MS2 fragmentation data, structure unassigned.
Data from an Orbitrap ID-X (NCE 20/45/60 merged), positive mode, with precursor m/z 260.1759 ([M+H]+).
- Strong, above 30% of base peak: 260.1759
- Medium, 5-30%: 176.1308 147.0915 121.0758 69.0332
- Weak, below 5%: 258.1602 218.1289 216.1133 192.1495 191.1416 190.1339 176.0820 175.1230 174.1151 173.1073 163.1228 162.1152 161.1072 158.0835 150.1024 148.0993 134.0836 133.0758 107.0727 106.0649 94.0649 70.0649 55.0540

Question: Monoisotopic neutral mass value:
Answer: 259.1685
Question: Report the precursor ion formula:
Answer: C15H22N3O+
Question: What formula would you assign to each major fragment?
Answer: 190.1339 C11H16N3+, 176.1308 C11H16N2+, 147.0915 C9H11N2+, 121.0758 C7H9N2+, 69.0332 C4H5O+
Question: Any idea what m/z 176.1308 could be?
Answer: C11H16N2+
Question: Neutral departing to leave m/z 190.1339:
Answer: C4H6O
Question: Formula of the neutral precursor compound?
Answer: C15H21N3O
Question: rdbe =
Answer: 7
Question: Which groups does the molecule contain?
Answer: amide, aniline nitrogen, pyridine, pyrrolidine
Question: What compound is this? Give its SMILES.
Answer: Cc1cc(CNC(=O)C2CC2)cc(N2CCCC2)n1
